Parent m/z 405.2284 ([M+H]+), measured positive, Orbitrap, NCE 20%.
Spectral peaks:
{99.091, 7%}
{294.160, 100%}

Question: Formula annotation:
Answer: C24H28N4O2
Question: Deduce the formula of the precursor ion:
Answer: C24H29N4O2+
Question: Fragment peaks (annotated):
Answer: 294.160 C18H20N3O+, 99.091 C5H11N2+
Question: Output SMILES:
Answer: O=C(NC1CCCC1)N1CCN(Cc2nc3cc(-c4ccccc4)ccc3o2)CC1
